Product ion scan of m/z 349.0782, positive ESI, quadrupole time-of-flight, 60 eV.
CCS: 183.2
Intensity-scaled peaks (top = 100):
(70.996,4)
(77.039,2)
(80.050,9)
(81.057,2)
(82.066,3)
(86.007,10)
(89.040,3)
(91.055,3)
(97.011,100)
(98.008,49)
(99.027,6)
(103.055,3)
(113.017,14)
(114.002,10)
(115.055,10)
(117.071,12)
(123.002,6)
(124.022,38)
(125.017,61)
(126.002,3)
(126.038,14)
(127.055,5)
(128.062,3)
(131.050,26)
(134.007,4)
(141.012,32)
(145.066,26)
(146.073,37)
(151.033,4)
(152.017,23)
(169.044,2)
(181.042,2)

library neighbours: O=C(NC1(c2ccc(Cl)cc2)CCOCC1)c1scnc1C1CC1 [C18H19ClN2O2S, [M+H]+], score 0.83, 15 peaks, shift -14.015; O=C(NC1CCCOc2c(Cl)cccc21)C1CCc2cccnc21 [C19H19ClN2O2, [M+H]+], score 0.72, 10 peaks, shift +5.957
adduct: [M+H]+
formula: C17H17ClN2O2S
precursor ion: C17H18ClN2O2S+
rdbe: 10
groups: amide, benzene ring, thiazole, aryl chloride
smiles: O=C(NC1CCCOc2cc(Cl)ccc21)c1scnc1C1CC1
